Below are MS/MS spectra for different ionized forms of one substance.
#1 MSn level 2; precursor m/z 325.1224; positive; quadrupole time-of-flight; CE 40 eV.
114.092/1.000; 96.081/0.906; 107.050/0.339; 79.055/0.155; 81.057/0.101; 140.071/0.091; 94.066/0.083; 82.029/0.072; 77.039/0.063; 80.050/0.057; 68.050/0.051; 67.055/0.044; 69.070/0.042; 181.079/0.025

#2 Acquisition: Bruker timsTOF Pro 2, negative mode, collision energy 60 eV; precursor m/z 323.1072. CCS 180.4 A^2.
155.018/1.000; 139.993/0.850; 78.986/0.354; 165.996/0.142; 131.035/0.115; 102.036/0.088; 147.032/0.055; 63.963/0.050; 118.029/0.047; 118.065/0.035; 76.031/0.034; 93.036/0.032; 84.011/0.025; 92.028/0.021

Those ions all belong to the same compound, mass 324.1151 from 325.1224 as [M+H]+, 324.1145 from 323.1072 as [M-H]-.
Formula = C15H20N2O4S
Fragments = from the [M+H]+ precursor, 114.092 C6H12NO+; 107.050 C7H7O+; 96.081 C6H10N+; 81.057 C5H7N+; 79.055 C6H7+
Smiles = CS(=O)(=O)c1ccc(CNC(=O)N2CC3CCC(C2)O3)cc1
